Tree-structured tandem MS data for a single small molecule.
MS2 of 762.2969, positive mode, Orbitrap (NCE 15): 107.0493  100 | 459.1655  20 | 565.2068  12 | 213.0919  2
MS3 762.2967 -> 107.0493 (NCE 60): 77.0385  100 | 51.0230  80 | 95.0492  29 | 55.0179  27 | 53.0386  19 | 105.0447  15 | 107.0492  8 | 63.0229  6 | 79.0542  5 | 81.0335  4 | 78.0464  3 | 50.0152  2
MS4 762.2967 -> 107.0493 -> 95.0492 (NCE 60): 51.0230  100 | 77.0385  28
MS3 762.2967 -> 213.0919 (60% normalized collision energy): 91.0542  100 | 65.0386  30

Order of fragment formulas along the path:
C37H48NO16+ -(C30H41NO15)-> C7H7O+ -(C)-> C6H7O+
PRECURSOR_TYPE:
[M+NH4]+
Which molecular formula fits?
C37H44O16
Compound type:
Organic oxygen compounds > Organooxygen compounds > Carbohydrates and carbohydrate conjugates
Deduced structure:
CC(=O)OC(C)C(O)(Cc1ccc(O)cc1)C(=O)OC(C)C(O)(Cc1ccc(O)cc1)C(=O)OCc1ccc(OC2OC(CO)C(O)C(O)C2O)cc1
